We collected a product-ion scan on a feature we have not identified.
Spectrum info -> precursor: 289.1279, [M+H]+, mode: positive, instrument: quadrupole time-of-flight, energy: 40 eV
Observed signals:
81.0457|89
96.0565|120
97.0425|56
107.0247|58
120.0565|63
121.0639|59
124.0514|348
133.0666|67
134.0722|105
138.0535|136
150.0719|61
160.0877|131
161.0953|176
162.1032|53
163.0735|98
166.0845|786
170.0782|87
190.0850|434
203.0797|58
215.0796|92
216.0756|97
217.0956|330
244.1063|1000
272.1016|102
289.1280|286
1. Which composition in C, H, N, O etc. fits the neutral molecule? C12H15F3N4O
2. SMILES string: NC(=O)c1cncc(N2CCCC(CC(F)(F)F)C2)n1
3. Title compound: 6-[3-(2,2,2-trifluoroethyl)piperidin-1-yl]pyrazine-2-carboxamide
